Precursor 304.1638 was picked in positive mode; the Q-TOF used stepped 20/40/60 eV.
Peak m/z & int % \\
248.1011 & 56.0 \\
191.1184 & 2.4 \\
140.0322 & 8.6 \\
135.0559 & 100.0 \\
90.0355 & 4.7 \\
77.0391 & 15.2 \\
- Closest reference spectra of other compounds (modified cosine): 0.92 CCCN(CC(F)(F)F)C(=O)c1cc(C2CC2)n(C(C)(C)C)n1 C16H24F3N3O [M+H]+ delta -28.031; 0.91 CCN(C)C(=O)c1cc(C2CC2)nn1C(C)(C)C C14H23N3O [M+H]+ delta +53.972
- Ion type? [M+H]+
- What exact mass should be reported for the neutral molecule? 303.1558
- Possible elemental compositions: C14H20F3N3O (+2.2 ppm), C10H22N7O2P (-2.4 ppm), C11H21N5O5 (+7.4 ppm); 22 CHNOPSFCl formulas within 10 ppm
- Molecular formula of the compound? C14H20F3N3O
- Degree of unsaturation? 5
- Report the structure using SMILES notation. CN(CC(F)(F)F)C(=O)c1cc(C2CC2)n(C(C)(C)C)n1
